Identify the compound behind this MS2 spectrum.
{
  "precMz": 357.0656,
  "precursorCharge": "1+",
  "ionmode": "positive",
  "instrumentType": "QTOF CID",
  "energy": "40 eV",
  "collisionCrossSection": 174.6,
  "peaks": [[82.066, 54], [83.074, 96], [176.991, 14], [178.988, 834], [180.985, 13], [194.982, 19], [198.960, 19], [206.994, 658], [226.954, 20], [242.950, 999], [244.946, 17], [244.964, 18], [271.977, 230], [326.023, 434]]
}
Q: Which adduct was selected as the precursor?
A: [M+H]+
Q: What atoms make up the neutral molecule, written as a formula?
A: C13H16ClF3N2O2S
Q: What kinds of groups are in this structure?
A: secondary amine, sulfonamide, benzene ring, piperidine, trifluoromethyl, aryl chloride
Q: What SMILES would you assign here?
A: CNC1CCN(S(=O)(=O)c2ccc(C(F)(F)F)cc2Cl)CC1
